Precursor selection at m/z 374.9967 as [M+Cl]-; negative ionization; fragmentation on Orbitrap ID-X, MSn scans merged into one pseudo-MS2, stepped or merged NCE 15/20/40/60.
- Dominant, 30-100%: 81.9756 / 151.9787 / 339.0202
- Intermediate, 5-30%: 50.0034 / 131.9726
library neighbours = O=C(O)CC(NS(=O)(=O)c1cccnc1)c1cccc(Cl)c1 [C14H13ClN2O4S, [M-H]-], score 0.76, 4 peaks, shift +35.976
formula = C10H11F3N4O2S2
fragments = 339.0202 C10H10F3N4O2S2-; 151.9787 C4HF3NS-; 81.9756 C3NS-
smiles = Cc1cnn(C)c1S(=O)(=O)NCc1nc(C(F)(F)F)cs1
